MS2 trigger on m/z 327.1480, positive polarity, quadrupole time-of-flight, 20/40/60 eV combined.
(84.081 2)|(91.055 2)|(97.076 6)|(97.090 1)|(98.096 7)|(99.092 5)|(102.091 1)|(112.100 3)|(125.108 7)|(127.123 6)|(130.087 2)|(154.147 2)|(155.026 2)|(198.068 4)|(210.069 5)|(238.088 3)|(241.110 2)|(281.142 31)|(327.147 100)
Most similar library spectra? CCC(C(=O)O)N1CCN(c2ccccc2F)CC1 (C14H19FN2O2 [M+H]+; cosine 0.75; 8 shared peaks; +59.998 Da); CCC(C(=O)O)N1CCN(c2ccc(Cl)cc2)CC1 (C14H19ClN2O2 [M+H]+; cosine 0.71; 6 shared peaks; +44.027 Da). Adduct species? [M+H]+. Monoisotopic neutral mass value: 326.1397. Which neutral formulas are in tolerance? C16H23ClN2O3 (+3.1 ppm), C15H23N2O4P (+3.6 ppm), C14H27FO3S2 (+6.6 ppm); 44 CHNOPSFCl formulas within 10 ppm. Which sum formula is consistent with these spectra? C16H23ClN2O3. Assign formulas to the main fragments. 281.142 C15H22ClN2O+; 127.123 C7H15N2+; 125.108 C7H13N2+; 98.096 C6H12N+; 97.076 C5H9N2+. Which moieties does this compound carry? carboxylic acid; tertiary amine; benzene ring; piperazine; aryl chloride. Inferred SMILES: CCC(C(=O)O)N1CCN(CCOc2ccccc2Cl)CC1. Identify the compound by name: 2-{4-[2-(2-chlorophenoxy)ethyl]piperazin-1-yl}butanoic acid.
